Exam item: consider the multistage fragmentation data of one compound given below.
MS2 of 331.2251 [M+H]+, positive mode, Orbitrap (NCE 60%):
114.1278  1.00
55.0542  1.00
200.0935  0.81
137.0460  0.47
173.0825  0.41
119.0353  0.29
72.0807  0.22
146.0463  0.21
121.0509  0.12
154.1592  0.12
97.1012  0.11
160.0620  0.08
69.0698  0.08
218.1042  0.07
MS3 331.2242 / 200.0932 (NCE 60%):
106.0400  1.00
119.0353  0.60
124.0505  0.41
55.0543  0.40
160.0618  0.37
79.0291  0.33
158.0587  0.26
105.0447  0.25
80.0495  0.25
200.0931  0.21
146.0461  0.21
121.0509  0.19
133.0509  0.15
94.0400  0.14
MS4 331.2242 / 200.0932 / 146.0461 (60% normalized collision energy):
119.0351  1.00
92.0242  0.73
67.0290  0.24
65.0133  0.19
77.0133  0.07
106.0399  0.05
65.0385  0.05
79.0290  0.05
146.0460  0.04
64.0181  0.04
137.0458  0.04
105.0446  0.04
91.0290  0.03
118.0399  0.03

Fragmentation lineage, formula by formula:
C17H27N6O+, minus C7H17NO gives C10H10N5+, minus C4H6 gives C6H4N5+
1. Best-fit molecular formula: C17H26N6O
2. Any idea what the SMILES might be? CC1CC(C)CN(C(C)(C)CNC(=O)c2ncnc3nc[nH]c23)C1
